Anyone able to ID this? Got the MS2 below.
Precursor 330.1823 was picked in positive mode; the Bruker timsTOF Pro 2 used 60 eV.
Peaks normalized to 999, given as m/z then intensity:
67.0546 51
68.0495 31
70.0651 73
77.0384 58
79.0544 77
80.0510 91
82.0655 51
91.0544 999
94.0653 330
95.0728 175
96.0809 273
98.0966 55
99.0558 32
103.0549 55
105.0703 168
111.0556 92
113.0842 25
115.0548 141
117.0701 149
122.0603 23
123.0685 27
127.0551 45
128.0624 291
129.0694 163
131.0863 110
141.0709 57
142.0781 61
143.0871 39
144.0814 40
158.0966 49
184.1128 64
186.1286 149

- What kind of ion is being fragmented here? [M+H]+
- What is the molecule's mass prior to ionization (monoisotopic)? 329.1739
- Any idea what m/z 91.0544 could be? C7H7+
- What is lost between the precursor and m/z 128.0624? C8H16N3O3
- So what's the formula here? C18H23N3O3
- What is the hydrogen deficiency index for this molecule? 9
- Predicted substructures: amide, alcohol, tertiary amine, benzene ring, piperidine
- Can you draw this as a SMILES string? Cc1cc(NC(=O)CN2CCCC(CO)(c3ccccc3)C2)no1
